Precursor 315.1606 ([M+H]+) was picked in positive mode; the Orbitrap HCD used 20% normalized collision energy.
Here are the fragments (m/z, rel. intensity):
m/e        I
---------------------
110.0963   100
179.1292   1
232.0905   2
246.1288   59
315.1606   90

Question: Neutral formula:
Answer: C17H19FN4O
Question: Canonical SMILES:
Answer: O=C(Cc1ccc(F)cc1)N1C2CCC1CC(n1cncn1)C2
Question: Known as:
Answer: 1-((1R,5S)-3-(1H-1,2,4-triazol-1-yl)-8-azabicyclo[3.2.1]octan-8-yl)-2-(4-fluorophenyl)ethan-1-one
